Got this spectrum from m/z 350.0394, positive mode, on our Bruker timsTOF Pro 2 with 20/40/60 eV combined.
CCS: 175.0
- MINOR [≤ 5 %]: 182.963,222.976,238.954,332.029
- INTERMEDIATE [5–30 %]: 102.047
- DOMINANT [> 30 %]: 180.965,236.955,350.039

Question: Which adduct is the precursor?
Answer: [M+H]+
Question: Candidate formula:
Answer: C16H16BrNO3
Question: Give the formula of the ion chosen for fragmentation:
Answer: C16H17BrNO3+
Question: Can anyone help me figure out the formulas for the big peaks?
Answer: 236.955 C10H6BrO2+, 180.965 C8H6Br+, 102.047 C8H6+
Question: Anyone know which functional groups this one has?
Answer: amide, alcohol, benzene ring, furan, aryl bromide
Question: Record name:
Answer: 1-(7-bromo-5-methyl-1-benzofuran-2-carbonyl)-3-cyclopropylazetidin-3-ol
Question: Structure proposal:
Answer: o1c(C(=O)N2CC(O)(C3CC3)C2)cc2cc(C)cc(Br)c12
